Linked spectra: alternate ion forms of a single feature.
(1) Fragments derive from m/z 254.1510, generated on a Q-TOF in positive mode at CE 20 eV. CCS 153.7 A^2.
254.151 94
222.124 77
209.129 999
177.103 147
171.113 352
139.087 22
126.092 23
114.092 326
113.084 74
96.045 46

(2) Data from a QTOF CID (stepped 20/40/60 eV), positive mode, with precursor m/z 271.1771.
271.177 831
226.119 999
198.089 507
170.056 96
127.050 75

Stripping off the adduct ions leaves 253.1437 from 254.1510 as [M+H]+; 253.1433 from 271.1771 as [M+NH4]+.
Candidate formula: C12H19N3O3. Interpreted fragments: from the [M+H]+ precursor, 222.124 C11H16N3O2+, 209.129 C11H17N2O2+, 177.103 C10H13N2O+, 171.113 C8H15N2O2+, 114.092 C6H12NO+. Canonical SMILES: COCC1(C(N)=O)CCCN1Cc1ncc(C)o1. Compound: 2-(methoxymethyl)-1-[(5-methyl-1,3-oxazol-2-yl)methyl]pyrrolidine-2-carboxamide.
